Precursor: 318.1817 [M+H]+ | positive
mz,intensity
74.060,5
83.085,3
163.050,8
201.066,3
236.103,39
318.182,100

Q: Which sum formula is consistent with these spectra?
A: C17H23N3O3
Q: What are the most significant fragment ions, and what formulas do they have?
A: 236.103 C11H14N3O3+, 163.050 C8H7N2O2+, 74.060 C3H8NO+
Q: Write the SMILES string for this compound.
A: OC(CNC1CCCCC1)COc1ccc(-c2nnco2)cc1
Q: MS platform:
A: Orbitrap ID-X
Q: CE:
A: 20% (normalized)
